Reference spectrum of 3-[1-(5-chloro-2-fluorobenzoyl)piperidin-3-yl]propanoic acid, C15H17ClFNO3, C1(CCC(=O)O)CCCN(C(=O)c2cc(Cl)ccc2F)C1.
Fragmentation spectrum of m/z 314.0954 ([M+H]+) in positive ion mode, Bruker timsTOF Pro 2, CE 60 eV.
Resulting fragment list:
**low (0-5%)** 74.016	93.014 [C6H2F+]
**mid (5-30%)** 108.985
**high (30-100%)** 128.991 [C6H3ClF+]	156.988
